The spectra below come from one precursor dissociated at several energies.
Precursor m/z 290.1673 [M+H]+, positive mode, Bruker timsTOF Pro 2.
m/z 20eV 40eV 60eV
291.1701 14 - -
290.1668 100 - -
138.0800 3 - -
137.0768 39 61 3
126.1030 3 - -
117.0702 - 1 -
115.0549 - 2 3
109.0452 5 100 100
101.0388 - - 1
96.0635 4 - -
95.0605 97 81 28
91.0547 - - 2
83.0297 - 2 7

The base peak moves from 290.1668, C16H21FN3O+, at the lowest energy to 109.0452, C7H6F+, at the highest.
fragments	137.0768 C9H10F+; 109.0452 C7H6F+; 95.0605 C5H7N2+
formula	C16H20FN3O
smiles	CN(Cc1nccn1C)C(=O)C(C)(C)c1ccccc1F
